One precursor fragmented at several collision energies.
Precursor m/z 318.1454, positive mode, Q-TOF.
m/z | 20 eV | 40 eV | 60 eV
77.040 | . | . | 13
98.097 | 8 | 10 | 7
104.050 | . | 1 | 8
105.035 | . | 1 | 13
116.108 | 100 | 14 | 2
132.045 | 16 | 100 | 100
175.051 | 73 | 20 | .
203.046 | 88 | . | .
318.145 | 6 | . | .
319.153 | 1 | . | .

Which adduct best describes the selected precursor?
[M+H]+
Q: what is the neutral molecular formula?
C16H19N3O4
Propose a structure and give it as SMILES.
CC1CN(C(=O)Cn2c(=O)[nH]c(=O)c3ccccc32)CCC1O
